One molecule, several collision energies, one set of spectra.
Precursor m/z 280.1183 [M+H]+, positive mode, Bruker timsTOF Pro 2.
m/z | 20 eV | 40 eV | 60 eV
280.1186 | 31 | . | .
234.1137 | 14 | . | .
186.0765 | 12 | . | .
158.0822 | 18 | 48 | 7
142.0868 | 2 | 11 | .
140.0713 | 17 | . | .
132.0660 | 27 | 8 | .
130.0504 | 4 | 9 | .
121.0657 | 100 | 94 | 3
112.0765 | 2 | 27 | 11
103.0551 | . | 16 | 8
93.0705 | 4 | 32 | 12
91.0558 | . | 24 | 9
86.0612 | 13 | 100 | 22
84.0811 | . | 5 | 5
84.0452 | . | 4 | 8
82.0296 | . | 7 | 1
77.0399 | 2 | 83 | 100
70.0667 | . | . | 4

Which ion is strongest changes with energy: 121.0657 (C8H9O+) at the low end, 77.0399 (C6H5+) at the high end.
1. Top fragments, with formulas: 234.1137 C13H16NO3+, 186.0765 C8H12NO4+, 158.0822 C7H12NO3+, 142.0868 C7H12NO2+, 140.0713 C7H10NO2+, 132.0660 C5H10NO3+, 121.0657 C8H9O+, 112.0765 C6H10NO+
2. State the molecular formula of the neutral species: C14H17NO5
3. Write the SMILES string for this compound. c1ccccc1OC(C)C(=O)N1CCOC(C(=O)O)C1
